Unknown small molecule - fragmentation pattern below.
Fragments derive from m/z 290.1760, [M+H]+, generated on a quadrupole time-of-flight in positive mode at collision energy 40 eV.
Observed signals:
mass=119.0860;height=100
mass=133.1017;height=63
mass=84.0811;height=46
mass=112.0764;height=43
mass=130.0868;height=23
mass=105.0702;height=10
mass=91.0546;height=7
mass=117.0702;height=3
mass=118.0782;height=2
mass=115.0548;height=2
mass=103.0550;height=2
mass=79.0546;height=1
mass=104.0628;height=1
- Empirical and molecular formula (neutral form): C17H23NO3
- Resolved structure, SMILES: c1c(C)cc(C)cc1CCC(=O)N1CCCC(C(=O)O)C1
- Record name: 1-[3-(3,5-dimethylphenyl)propanoyl]piperidine-3-carboxylic acid
